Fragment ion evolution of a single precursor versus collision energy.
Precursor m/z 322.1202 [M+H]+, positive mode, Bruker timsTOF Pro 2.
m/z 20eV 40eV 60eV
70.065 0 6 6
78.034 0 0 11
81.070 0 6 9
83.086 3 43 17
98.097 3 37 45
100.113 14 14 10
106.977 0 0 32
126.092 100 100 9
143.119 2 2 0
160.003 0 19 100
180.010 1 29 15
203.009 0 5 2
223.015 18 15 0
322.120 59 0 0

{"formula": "C13H18F3N3OS", "smiles": "C(F)(F)(F)c1csc(CCNC(=O)N2CCCCCC2)n1"}
